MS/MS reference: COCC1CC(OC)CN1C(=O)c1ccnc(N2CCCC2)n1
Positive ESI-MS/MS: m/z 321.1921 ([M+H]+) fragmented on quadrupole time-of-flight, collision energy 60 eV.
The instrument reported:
mz,intensity
79.0296,258
94.0406,224
105.0451,25
106.0408,999
108.0562,36
119.0612,92
120.0563,133
133.0644,36
133.0774,21
148.0878,436
Ion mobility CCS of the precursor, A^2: 177.5
